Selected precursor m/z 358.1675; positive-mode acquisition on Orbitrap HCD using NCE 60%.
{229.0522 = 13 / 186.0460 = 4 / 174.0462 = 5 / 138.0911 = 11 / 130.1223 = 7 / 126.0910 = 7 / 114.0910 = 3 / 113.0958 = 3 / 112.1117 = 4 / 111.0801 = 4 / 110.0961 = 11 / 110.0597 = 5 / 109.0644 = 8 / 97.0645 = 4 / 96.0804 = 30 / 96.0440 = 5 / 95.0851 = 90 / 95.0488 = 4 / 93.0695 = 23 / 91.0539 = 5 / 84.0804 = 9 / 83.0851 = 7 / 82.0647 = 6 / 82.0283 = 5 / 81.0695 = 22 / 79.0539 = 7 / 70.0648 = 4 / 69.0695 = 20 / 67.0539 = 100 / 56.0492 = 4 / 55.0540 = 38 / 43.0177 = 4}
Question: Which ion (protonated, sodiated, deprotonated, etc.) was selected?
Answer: [M+H]+
Question: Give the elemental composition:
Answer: C18H20FN5O2
Question: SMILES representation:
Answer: N#Cc1c(F)cccc1-n1ccc(NC(=O)N2CCC(CCO)CC2)n1
